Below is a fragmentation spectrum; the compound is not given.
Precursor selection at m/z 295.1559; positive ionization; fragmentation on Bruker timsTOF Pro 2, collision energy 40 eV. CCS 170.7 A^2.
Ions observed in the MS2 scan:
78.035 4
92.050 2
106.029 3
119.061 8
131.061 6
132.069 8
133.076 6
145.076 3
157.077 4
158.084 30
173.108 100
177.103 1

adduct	[M+H]+
formula	C17H18N4O
name	N-[(1S)-1-(1H-1,3-benzodiazol-2-yl)-2-methylpropyl]pyridine-2-carboxamide
smiles	c1cccc2[nH]c(C(NC(=O)c3ccccn3)C(C)C)nc12
